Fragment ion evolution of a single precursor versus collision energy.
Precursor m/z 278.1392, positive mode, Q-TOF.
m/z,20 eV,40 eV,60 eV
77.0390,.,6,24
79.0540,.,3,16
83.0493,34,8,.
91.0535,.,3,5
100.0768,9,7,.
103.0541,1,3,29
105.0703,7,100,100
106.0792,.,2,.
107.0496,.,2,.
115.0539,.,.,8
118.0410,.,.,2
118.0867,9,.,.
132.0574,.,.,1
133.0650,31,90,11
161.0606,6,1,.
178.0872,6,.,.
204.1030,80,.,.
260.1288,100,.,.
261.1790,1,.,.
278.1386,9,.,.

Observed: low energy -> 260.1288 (C15H18NO3+) base peak; high energy -> 105.0703 (C8H9+) base peak.
Selected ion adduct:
[M+H]+
What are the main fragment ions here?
260.1288 C15H18NO3+, 204.1030 C12H14NO2+, 133.0650 C9H9O+, 105.0703 C8H9+, 103.0541 C8H7+, 83.0493 C5H7O+, 79.0540 C6H7+, 77.0390 C6H5+
Suggest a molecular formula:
C15H19NO4
Structure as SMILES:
CC(NC(=O)C1COc2ccccc2C1)C(C)C(=O)O
